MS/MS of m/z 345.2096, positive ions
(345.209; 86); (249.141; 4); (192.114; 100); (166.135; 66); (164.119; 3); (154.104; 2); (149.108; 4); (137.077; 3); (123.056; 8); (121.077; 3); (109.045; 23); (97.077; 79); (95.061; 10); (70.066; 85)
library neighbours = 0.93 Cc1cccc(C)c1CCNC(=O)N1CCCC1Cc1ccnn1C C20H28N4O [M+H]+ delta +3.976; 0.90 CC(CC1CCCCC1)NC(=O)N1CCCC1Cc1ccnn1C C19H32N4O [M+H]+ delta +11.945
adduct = [M+H]+
candidate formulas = C16H26F2N4O2 (-0.2 ppm), C11H27ClF2N8 (+2.3 ppm), C19H25FN4O (+3.1 ppm), C15H30F2O6 (+3.7 ppm), C13H30F2N4O2S (-10.0 ppm); 30 CHNOPSFCl formulas within 10 ppm
formula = C19H25FN4O
diagnostic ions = 109.045 = fluorobenzyl; 70.066 = pyrrolinium (proline/pyrrolidine immonium)
smiles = CC(Cc1ccccc1F)NC(=O)N1CCCC1Cc1ccnn1C
instrument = Bruker timsTOF Pro 2
collision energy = stepped 20/40/60 eV
ccs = 178.5
